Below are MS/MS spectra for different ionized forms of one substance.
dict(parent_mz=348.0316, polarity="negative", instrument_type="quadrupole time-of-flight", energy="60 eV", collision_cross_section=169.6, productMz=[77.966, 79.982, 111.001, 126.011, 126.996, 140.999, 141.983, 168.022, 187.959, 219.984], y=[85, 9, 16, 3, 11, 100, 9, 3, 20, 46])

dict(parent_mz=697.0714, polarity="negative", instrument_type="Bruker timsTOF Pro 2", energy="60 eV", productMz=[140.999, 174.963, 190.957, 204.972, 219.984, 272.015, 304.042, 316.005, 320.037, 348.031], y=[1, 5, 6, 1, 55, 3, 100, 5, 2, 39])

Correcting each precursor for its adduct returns 349.0389 from 348.0316 as [M-H]-; 349.0393 from 697.0714 as [2M-H]-.
Suggest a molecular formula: C13H16ClNO6S. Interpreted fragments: from the [M-H]- precursor, 219.984 C7H7ClNO3S-, 187.959 C6H3ClNO2S-, 126.996 C6H4ClO-, 111.001 C6H4Cl-, 77.966 NO2S-. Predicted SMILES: OC1(C(=O)O)CCCN(S(=O)(=O)c2cc(Cl)ccc2OC)C1.
